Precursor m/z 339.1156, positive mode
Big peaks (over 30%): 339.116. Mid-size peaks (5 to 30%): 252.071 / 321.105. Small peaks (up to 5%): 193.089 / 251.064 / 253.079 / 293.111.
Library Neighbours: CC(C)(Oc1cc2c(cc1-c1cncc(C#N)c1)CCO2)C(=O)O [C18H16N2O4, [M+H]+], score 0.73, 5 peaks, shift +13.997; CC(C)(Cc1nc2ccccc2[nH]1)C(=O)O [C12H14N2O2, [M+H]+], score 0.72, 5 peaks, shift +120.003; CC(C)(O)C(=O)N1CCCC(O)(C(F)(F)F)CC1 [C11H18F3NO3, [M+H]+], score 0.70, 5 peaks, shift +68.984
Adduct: [M+H]+
Formula: C19H18N2O2S
Fragments: 321.105 C19H17N2OS+, 252.071 C15H12N2S+
Smiles: CCC(Sc1nc(-c2ccccc2)c(-c2ccccc2)[nH]1)C(=O)O
Instrument: Orbitrap ID-X
Collision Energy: NCE 20%
